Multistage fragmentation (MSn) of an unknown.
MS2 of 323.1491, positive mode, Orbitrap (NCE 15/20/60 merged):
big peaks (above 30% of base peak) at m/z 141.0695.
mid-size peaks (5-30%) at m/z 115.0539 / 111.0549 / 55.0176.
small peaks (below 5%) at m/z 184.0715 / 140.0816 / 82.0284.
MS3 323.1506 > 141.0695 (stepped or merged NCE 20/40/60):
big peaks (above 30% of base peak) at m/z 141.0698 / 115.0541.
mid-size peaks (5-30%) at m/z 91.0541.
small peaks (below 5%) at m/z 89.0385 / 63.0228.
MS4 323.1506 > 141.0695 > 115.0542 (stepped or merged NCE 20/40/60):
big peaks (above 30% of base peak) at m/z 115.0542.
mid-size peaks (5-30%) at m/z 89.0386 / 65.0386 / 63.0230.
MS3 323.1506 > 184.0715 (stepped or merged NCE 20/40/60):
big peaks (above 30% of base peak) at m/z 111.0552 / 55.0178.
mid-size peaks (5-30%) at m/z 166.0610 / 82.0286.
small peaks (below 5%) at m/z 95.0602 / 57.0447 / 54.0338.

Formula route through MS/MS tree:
C18H19N4O2+ -(C7H10N4O2)-> C11H9+ -(C2H2)-> C9H7+
{"adduct": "[M+H]+", "formula": "C18H18N4O2", "smiles": "c12ccccc1cccc2CNC(=O)N1CC(c2nc(C)no2)C1"}
